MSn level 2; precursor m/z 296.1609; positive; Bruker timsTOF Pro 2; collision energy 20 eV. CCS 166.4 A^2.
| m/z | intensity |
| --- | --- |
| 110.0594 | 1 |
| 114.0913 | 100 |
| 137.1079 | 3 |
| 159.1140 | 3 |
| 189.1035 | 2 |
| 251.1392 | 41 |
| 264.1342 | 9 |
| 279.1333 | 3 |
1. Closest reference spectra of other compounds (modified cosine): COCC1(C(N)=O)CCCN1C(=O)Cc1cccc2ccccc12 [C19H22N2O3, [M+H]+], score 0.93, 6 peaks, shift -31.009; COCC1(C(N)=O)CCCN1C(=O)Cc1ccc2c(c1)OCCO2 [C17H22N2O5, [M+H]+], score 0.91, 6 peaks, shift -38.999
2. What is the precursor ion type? [M+H]+
3. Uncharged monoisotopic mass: 295.1532
4. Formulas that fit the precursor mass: C14H21N3O4 (+1.4 ppm), C7H18F5N7 (-2.6 ppm), C17H20F3N (-3.9 ppm), C14H22ClN5 (-9.3 ppm), C12H20F3N3O2 (+9.7 ppm); 19 CHNOPSFCl formulas within 10 ppm
5. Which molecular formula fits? C14H21N3O4
6. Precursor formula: C14H22N3O4+
7. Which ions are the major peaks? 264.1342 C13H18N3O3+; 251.1392 C13H19N2O3+; 137.1079 C8H13N2+; 114.0913 C6H12NO+
8. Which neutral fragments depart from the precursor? CH4O (methanol) to 264.1342, CH3NO (formamide (or NH3 + CO)) to 251.1392
9. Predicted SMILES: COCC1(C(N)=O)CCCN1C(=O)Cc1c(C)noc1C
